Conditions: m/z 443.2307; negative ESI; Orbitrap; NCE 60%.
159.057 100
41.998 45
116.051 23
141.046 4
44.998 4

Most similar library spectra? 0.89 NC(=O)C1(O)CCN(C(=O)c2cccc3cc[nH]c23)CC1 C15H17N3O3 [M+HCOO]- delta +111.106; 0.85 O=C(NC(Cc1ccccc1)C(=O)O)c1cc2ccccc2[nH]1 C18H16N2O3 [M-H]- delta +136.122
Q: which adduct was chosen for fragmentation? [M+HCOO]-
Formula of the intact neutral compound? C22H30N4O3
What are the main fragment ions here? 159.057 C9H7N2O-, 141.046 C9H5N2-, 116.051 C8H6N-, 41.998 CNO-
Substructure-indicative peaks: 41.998 = cyanate
Substructures: amide, alcohol, tertiary amine, benzene ring, indole, piperidine, pyrrolidine
Inferred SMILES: CC1(O)CCN(C2CCN(C(=O)CCNC(=O)c3cc4ccccc4[nH]3)CC2)C1
